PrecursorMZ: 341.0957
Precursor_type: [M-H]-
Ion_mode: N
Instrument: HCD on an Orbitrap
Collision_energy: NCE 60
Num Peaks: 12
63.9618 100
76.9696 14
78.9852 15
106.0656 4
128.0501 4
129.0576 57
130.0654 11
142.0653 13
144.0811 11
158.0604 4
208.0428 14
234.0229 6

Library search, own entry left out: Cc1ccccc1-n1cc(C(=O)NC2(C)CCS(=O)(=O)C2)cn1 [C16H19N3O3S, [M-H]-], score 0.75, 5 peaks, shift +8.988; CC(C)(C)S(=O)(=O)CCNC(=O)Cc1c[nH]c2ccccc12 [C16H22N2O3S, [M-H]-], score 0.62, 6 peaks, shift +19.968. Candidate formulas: C11H15FN8O2S (+2.1 ppm), C18H18N2O3S (-2.4 ppm), C10H17ClF2N6O3 (+3.2 ppm), C14H21ClF2O5 (-4.6 ppm); 47 CHNOPSFCl formulas within 5 ppm. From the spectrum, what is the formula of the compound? C18H18N2O3S. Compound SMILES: c1(NC(=O)CS(=O)(=O)c2cn(C)c3ccccc23)ccc(C)cc1.
